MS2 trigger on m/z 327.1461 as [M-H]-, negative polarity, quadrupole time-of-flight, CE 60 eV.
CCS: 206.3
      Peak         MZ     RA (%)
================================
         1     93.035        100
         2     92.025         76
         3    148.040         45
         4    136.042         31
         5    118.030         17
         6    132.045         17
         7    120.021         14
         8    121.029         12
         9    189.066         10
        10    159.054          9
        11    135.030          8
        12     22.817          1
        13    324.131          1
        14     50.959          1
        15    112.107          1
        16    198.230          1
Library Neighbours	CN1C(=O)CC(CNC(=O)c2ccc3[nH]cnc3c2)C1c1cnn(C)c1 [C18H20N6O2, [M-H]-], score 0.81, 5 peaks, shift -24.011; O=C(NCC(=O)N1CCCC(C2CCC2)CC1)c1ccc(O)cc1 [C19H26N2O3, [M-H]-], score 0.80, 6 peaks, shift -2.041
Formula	C17H20N4O3
Fragments	148.040 C8H6NO2-, 93.035 C6H5O-, 92.025 C4H2N3-
Smiles	O=C(c1ccc(O)cc1)N1CCN(Cc2nc(C3CC3)no2)CC1
